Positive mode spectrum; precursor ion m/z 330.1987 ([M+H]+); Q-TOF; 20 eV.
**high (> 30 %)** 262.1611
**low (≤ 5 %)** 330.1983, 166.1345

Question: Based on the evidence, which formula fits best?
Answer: C19H24FN3O
Question: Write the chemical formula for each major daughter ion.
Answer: 262.1611 C16H21FNO+
Question: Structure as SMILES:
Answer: CC(Cc1cccc(F)c1)C(=O)N1CCCCC1Cn1cccn1
Question: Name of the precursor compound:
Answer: 3-(3-fluorophenyl)-2-methyl-1-{2-[(1H-pyrazol-1-yl)methyl]piperidin-1-yl}propan-1-one
